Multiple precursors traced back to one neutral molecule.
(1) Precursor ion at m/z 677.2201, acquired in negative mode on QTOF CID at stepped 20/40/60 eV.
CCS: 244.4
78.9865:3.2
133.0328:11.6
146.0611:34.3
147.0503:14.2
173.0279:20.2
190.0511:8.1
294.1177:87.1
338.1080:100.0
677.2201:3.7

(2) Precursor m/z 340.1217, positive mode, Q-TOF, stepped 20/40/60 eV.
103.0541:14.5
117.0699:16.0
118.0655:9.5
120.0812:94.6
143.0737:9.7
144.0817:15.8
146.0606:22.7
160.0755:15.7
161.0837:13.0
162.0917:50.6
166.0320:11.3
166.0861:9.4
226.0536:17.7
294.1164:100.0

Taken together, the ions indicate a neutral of 339.1137 from 677.2201 as [2M-H]-, 339.1144 from 340.1217 as [M+H]+.
1. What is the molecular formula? C16H21NO5S
2. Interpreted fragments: from the [M+H]+ precursor, 294.1164 C15H20NO3S+; 226.0536 C10H12NO3S+; 162.0917 C10H12NO+; 146.0606 C9H8NO+; 120.0812 C8H10N+
3. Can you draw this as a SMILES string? CC(C(=O)O)c1cccc(NC(=O)CS(=O)(=O)C2CCCC2)c1
